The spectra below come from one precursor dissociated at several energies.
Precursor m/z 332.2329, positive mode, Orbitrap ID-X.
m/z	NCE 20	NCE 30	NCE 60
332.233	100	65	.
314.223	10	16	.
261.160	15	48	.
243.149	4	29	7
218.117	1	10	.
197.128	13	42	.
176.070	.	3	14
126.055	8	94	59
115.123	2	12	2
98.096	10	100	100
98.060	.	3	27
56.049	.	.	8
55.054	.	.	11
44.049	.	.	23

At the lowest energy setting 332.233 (C19H30N3O2+) is the base peak; at the highest, 98.096 (C6H12N+) is.
ADDUCT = [M+H]+
FRAGMENTS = 314.223 C19H28N3O+, 261.160 C15H21N2O2+, 243.149 C15H19N2O+, 197.128 C10H17N2O2+, 176.070 C10H10NO2+, 126.055 C6H8NO2+, 115.123 C6H15N2+, 98.096 C6H12N+
FORMULA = C19H29N3O2
SMILES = C(C)(C)c1ccc(NC(=O)CCC(=O)NCCN2CCCC2)cc1
